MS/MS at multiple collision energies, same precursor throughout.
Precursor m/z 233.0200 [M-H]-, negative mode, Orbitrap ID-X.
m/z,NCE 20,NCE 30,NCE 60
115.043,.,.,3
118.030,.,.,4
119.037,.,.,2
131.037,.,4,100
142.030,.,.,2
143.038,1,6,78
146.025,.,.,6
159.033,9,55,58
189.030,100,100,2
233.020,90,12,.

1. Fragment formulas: 189.030 C9H5N2O3-; 159.033 C9H5NO2-; 143.038 C9H5NO-
2. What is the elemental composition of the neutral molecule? C10H6N2O5
3. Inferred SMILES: O=C(O)c1c[nH]c2c([N+](=O)[O-])cccc2c1=O
